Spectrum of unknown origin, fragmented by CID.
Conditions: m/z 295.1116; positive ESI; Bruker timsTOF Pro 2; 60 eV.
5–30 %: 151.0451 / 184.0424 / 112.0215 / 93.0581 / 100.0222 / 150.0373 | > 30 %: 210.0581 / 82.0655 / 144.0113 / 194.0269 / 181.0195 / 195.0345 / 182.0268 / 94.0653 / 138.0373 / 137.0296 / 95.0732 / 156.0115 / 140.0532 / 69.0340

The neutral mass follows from [M+H]+ as 295.1116 - 1.0073 = 294.1043 Da.
The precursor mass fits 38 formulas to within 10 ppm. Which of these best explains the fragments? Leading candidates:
C14H18N2O3S +1.7 ppm, 100%
C9H19ClN6OS +4.6 ppm, 91%
C8H19N6O2PS +5.2 ppm, 94%
C11H16F2N2O5 +5.4 ppm, 94%
With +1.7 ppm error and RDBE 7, C14H18N2O3S fits the fragments better than the alternatives.
Taking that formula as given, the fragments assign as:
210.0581 C10H12NO2S+, loss of C4H7NO
195.0345 C9H9NO2S+, loss of C5H10NO
194.0269 C9H8NO2S+, loss of C5H11NO
182.0268 C8H8NO2S+, loss of C6H11NO
181.0195 C8H7NO2S+, loss of C6H12NO
144.0113 C5H6NO2S+, loss of C9H13NO
82.0655 C5H8N+, loss of C9H11NO3S
The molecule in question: 2-(1-cyclopropanecarbonylpiperidin-4-yl)-4-methyl-1,3-thiazole-5-carboxylic acid (C14H18N2O3S), SMILES Cc1nc(C2CCN(C(=O)C3CC3)CC2)sc1C(=O)O.
